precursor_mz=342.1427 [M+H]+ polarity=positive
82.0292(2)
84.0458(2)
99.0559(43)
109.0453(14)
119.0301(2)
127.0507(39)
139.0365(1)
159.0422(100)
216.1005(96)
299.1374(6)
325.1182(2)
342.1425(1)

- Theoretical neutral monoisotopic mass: 341.1351
- Candidate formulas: C17H22F2NO2P (-0.6 ppm), C16H18F3N3O2 (+0.9 ppm), C9H21FN7O4P (-6.6 ppm), C13H22F3N3O2S (-9.0 ppm); 57 CHNOPSFCl formulas within 10 ppm
- What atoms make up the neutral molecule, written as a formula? C16H18F3N3O2
- PRECURSOR_FORMULA: C16H19F3N3O2+
- Give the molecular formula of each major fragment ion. 299.1374 C15H18F3N2O+; 216.1005 C11H13F3N+; 159.0422 C8H6F3+; 127.0507 C5H7N2O2+; 109.0453 C7H6F+; 99.0559 C4H7N2O+
- What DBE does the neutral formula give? 8
- Key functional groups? amide; urea; benzene ring; trifluoromethyl
- Structure, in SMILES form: NC(=O)NC1(C(=O)N(Cc2ccc(C(F)(F)F)cc2)C2CC2)CC1
- Instrument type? Bruker timsTOF Pro 2
- CE: stepped 20/40/60 eV
- Collision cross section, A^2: 248.9
